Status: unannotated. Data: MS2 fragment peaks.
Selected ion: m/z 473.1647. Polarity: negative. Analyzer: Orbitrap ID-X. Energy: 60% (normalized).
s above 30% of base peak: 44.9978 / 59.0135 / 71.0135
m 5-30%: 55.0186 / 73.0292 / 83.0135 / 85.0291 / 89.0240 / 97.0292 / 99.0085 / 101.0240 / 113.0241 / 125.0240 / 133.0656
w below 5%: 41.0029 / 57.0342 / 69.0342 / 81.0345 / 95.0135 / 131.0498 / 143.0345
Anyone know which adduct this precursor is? [M+HCOO]-. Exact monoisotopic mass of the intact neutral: 428.1682. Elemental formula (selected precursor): C21H29O12-. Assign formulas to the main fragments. 71.0135 C3H3O2-; 59.0135 C2H3O2-; 44.9978 CHO2-. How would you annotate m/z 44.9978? CHO2-. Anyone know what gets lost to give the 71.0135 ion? C18H26O10. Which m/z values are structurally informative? 113.0241 = hexuronic-acid or hexose ring fragment; 59.0135 = acetate or sugar cross-ring ion. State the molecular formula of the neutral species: C20H28O10. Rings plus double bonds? 7. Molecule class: Fatty Acyls / Fatty acyl glycosides. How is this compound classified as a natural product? Shikimates and Phenylpropanoids / Phenylpropanoids (C6-C3). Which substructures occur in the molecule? alcohol, glycoside, benzene ring. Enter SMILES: C1(O)C(CO)OC(OCC2OC(OCC=Cc3ccccc3)C(O)C(O)C2O)C1O. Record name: Rosarin.
